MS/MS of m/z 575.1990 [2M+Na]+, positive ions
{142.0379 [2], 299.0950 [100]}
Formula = C13H16N4OS
Smiles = c1cnc2c(C(=O)N3CCSC(C)(C)C3)nccn12
Name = 4-{imidazo[1,2-a]pyrazine-8-carbonyl}-2,2-dimethylthiomorpholine
Instrument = Bruker timsTOF Pro 2
Collision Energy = 60 eV
Ccs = 235.6
